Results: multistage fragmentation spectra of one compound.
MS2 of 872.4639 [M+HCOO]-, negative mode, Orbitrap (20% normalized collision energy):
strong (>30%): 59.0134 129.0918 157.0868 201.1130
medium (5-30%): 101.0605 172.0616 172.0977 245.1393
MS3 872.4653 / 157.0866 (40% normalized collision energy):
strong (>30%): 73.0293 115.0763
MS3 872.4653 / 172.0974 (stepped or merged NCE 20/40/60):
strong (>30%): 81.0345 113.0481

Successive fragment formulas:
C43H70NO17-, minus C35H57NO14 gives C8H13O3-
C43H70NO17-, minus C35H56O14 gives C8H14NO3-
{"formula": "C42H69NO15", "name": "josamycin", "smiles": "COC1C(OC(C)=O)CC(=O)OC(C)CC=CC=CC(O)C(C)CC(CC=O)C1OC1OC(C)C(OC2CC(C)(O)C(OC(=O)CC(C)C)C(C)O2)C(N(C)C)C1O"}
